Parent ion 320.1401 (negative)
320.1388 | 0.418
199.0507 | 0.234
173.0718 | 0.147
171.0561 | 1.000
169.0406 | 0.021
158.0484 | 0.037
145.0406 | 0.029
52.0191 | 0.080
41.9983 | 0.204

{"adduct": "[M-H]-", "candidate_formulas": "C9H17F2N9O2 (+0.2 ppm), C19H19N3O2 (-1.1 ppm), C8H21F2N5O6 (+4.3 ppm), C16H20FN3O3 (-4.6 ppm); 17 CHNOPSFCl formulas within 5 ppm", "formula": "C19H19N3O2", "class": "Benzodiazines", "smiles": "CC(NC(=O)CCc1nc2ccccc2c(=O)[nH]1)c1ccccc1", "instrument": "Orbitrap ID-X, MSn scans merged into one pseudo-MS2", "collision_energy": "stepped or merged NCE 20/40/45/60"}
